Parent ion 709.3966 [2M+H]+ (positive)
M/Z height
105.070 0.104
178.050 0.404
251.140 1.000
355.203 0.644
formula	C21H26N2O3
fragments	355.203 C21H27N2O3+; 251.140 C13H19N2O3+; 178.050 C9H8NO3+; 105.070 C8H9+
rdbe	10
smiles	CCCCN(C(=O)c1cc(C(N)=O)ccc1OC)C(C)c1ccccc1
name	N1-butyl-6-methoxy-N1-(1-phenylethyl)benzene-1,3-dicarboxamide
instrument	Bruker timsTOF Pro 2
collision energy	20/40/60 eV combined
ccs	262.1
